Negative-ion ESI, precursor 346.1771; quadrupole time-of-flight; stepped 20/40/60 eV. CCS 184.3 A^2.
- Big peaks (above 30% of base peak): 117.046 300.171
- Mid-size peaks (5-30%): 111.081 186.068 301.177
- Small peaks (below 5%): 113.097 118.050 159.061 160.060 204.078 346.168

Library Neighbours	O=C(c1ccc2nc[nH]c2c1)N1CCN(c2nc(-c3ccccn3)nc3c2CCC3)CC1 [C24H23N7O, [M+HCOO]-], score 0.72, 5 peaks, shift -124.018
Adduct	[M+HCOO]-
Candidate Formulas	C17H23N3O2 (-0.4 ppm), C10H23N9S (-2.7 ppm), C12H23F4N3O (+3.9 ppm), C13H19N9 (+8.5 ppm); 16 CHNOPSFCl formulas within 10 ppm
Formula	C17H23N3O2
Smiles	O=C(NCCOC1CCCCCC1)c1ccc2nccn2c1
Name	N-[2-(cycloheptyloxy)ethyl]imidazo[1,2-a]pyridine-6-carboxamide
